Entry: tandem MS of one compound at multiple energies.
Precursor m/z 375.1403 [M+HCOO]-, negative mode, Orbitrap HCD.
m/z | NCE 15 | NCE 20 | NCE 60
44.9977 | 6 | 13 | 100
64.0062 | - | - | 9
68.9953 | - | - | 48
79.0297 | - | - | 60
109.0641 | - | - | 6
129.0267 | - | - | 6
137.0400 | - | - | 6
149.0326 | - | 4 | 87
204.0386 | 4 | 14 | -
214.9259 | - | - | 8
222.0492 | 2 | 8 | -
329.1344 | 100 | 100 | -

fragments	329.1344 C13H16F3N6O-, 204.0386 C7H5F3N3O-, 149.0326 C5H4F3N2-, 79.0297 C4H3N2-, 68.9953 CF3-
formula	C13H17F3N6O
smiles	CCc1nn(C)cc1NC(=O)NCc1cc(C(F)(F)F)nn1C
name	3-(3-ethyl-1-methyl-1H-pyrazol-4-yl)-1-{[1-methyl-3-(trifluoromethyl)-1H-pyrazol-5-yl]methyl}urea
